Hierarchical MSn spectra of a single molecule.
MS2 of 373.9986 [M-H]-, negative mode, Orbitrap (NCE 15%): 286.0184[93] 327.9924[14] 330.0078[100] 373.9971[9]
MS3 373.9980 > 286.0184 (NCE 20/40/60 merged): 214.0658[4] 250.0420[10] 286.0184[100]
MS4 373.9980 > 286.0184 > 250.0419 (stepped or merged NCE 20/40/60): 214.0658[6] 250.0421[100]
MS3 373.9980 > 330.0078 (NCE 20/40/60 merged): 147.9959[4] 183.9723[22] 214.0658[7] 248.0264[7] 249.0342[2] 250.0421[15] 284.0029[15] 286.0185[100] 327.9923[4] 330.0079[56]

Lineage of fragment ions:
C18H10Cl2NO4- -(C2O4)-> C16H10Cl2N- -(ClH)-> C16H9ClN-
C18H10Cl2NO4- -(CO2)-> C17H10Cl2NO2-
Which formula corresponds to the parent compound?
C18H11Cl2NO4
Give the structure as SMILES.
O=C(O)C(=Cc1c(C(=O)O)[nH]c2cc(Cl)cc(Cl)c12)c1ccccc1
